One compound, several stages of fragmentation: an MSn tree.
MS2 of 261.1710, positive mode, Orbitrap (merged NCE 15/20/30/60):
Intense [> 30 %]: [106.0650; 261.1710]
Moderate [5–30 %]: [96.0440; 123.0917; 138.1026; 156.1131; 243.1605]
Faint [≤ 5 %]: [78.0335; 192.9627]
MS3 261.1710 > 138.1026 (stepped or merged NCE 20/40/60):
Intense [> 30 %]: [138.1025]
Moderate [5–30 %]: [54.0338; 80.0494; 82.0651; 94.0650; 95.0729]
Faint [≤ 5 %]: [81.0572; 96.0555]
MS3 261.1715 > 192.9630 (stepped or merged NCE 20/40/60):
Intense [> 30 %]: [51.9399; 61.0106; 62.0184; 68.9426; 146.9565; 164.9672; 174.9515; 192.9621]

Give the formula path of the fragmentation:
C14H21N4O+ -(C7H9NO)-> C7H12N3+
Q: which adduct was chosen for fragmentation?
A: [M+H]+
Q: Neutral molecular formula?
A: C14H20N4O
Q: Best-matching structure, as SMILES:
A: CC(C)C(O)Cc1cn(C(C)c2ccccn2)nn1
